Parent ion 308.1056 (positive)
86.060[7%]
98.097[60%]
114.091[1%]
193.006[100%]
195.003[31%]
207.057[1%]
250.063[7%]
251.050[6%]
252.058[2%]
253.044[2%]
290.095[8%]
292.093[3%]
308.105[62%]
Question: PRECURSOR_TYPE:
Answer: [M+H]+
Question: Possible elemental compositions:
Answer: C16H18ClNO3 (+2.6 ppm), C9H20F3N3OS2 (-5.4 ppm), C14H15ClFN5 (-5.5 ppm), C9H14F5N3O3 (+9.1 ppm); 46 CHNOPSFCl formulas within 10 ppm
Question: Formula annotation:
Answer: C16H18ClNO3
Question: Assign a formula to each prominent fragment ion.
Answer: 290.095 C16H17ClNO2+; 193.006 C10H6ClO2+; 98.097 C6H12N+
Question: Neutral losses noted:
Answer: H2O (water) to 290.095
Question: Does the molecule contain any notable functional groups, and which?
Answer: amide; benzene ring; morpholine; furan; aryl chloride
Question: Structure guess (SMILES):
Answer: Cc1c(C(=O)N2CC(C)OC(C)C2)oc2c(Cl)cccc12
Question: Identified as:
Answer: 4-(7-chloro-3-methyl-1-benzofuran-2-carbonyl)-2,6-dimethylmorpholine
Question: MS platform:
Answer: Bruker timsTOF Pro 2
Question: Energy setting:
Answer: 20 eV
Question: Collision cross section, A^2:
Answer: 169.9
